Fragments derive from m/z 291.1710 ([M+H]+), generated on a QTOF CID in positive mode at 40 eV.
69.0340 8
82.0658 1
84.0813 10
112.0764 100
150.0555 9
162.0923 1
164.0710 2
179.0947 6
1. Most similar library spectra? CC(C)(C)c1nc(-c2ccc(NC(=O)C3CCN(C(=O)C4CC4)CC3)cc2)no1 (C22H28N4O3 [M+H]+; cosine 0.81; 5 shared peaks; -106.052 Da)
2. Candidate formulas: C16H22N2O3 (+2.3 ppm), C14H24F2N2S (+3.1 ppm), C14H27O4P (-3.4 ppm), C16H25ClF2 (+8.4 ppm); 14 CHNOPSFCl formulas within 10 ppm
3. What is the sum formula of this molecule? C16H22N2O3
4. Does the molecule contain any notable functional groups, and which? lactam; methoxy; aniline nitrogen; benzene ring
5. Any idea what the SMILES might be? COc1ccc2c(c1)N(CCN1CCCC1=O)CC(C)O2
